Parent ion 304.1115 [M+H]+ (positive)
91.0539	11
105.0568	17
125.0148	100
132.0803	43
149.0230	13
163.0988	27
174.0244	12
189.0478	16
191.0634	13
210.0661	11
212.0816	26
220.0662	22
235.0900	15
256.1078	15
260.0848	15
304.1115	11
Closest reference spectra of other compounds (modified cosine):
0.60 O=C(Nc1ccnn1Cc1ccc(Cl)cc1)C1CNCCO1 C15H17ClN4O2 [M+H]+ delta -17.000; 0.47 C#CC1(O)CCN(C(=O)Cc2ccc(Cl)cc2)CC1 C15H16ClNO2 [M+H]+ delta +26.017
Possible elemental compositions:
C15H17N3O2S (+0.2 ppm), C14H19ClFNO3 (+1.6 ppm), C10H20F2NO5P (-1.6 ppm), C10H18ClN7S (+3.1 ppm); 21 CHNOPSFCl formulas within 5 ppm
Which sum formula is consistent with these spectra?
C15H17N3O2S
Any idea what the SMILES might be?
CSc1nccc(Oc2ccc(N3CCOCC3)cc2)n1
Instrument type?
Orbitrap ID-X
Which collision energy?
45% (normalized)
